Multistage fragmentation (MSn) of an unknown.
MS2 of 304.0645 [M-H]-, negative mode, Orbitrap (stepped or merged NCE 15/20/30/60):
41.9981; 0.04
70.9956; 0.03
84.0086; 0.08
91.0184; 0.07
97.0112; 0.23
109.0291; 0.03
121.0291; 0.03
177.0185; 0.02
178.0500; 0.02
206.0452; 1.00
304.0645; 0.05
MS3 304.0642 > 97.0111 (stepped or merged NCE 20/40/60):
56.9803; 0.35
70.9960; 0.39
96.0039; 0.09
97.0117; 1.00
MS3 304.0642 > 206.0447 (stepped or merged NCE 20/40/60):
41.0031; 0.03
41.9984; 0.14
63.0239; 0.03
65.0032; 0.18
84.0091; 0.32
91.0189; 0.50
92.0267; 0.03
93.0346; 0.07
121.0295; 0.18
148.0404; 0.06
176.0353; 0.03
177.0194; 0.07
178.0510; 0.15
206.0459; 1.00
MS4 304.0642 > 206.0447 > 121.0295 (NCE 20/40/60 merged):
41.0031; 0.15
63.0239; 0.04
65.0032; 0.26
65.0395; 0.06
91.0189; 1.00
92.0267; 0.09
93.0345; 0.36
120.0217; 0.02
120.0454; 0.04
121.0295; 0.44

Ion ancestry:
C15H14NO4S- -(C10H9NO4)-> C5H5S-
C15H14NO4S- -(C5H6S)-> C10H8NO4- -(C3H3NO2)-> C7H5O2-
1. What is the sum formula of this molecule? C15H15NO4S
2. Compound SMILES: Cc1ccsc1C(O)CNC(=O)c1ccc2c(c1)OCO2
